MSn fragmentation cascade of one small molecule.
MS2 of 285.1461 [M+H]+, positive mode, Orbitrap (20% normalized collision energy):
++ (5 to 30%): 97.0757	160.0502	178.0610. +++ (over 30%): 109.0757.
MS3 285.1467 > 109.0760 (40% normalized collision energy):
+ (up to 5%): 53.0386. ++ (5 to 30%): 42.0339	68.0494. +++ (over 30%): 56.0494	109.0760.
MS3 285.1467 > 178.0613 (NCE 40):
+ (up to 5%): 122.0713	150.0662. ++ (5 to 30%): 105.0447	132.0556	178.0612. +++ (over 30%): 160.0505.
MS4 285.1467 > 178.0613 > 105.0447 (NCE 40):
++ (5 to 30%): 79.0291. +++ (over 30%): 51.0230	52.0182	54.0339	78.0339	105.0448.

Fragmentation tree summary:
C14H17N6O+ -(C8H8N4O)-> C6H9N2+
Composition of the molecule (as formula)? C14H16N6O
Give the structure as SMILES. Cc1ccn2ncc(C(=O)NCc3cnn(C)c3C)c2n1
